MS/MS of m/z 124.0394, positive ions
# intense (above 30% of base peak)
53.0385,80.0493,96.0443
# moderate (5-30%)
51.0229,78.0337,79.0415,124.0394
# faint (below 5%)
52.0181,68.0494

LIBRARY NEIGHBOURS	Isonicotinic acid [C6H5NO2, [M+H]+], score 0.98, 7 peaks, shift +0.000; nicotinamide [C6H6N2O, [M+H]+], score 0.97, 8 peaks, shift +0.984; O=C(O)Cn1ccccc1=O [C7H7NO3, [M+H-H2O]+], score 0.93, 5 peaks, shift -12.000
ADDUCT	[M+H]+
CANDIDATE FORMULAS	C6H5NO2 (+0.8 ppm)
FORMULA	C6H5NO2
PRECURSOR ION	C6H6NO2+
FRAGMENTS	96.0443 C5H6NO+; 80.0493 C5H6N+; 79.0415 C5H5N+; 78.0337 C5H4N+
CLASS	Pyridinecarboxylic acids and derivatives
NP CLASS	Alkaloids > Nicotinic acid alkaloids
SMILES	O=C(O)c1cccnc1
NAME	nicotinic acid
REPORTED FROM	Homo sapiens, Angelica sinensis, among others
INSTRUMENT	Orbitrap ID-X
COLLISION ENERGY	NCE 60
